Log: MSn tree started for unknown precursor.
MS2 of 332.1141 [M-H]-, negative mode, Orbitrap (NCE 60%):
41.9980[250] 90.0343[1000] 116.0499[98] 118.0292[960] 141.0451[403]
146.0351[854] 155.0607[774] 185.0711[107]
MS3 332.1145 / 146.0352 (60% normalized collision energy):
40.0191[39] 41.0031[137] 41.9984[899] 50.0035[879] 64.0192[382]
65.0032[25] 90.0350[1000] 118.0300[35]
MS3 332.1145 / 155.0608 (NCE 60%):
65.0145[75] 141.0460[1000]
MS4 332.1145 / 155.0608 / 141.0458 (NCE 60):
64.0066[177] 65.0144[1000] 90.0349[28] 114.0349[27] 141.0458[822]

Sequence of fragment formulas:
C18H14N5O2-, minus C11H10N2O gives C7H4N3O-
C18H14N5O2-, minus C8H7N3O2 gives C10H7N2-, minus CH2 gives C9H5N2-
Q: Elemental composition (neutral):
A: C18H15N5O2
Q: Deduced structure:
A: O=C(NCCn1nnc2ccccc2c1=O)c1c[nH]c2ccccc12
